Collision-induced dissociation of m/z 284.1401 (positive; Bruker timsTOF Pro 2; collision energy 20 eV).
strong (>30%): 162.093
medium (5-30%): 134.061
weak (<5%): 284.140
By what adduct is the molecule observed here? [M+H]+
Provide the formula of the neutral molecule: C16H17N3O2
Translate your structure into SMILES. O=C(NC1CCCOC1c1ccncc1)c1ccccn1
